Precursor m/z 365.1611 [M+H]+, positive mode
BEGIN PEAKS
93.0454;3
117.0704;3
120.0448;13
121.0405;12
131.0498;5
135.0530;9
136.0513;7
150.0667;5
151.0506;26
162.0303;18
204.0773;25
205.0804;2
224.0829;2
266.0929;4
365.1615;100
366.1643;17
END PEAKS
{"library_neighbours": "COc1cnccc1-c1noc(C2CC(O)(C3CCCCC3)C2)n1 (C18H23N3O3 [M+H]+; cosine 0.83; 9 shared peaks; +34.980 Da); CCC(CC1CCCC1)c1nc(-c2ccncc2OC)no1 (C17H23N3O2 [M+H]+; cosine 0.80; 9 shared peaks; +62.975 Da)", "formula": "C20H20N4O3", "fragments": "266.0929 C15H12N3O2+, 204.0773 C10H10N3O2+, 162.0303 C7H4N3O2+, 151.0506 C7H7N2O2+, 150.0667 C7H8N3O+, 136.0513 C6H6N3O+, 131.0498 C9H7O+, 121.0405 C6H5N2O+", "rdbe": "13", "smiles": "COc1cnccc1-c1noc(C2CCC(=O)N(C)C2c2ccccc2)n1", "instrument": "Bruker timsTOF Pro 2", "collision_energy": "stepped 20/40/60 eV", "ccs": "193.7"}
